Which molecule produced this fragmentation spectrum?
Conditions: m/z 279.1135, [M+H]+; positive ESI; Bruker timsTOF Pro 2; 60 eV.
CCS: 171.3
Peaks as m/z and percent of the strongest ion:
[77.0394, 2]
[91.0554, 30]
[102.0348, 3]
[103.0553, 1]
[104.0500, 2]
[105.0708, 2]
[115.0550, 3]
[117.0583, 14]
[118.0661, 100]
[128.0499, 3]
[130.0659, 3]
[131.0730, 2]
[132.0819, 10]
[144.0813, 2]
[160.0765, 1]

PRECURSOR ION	C17H15N2O2+
FORMULA	C17H14N2O2
RDBE	12
GROUPS	amide; nitrile; benzene ring
SMILES	N#Cc1ccc(OCC(=O)N2CCc3ccccc32)cc1
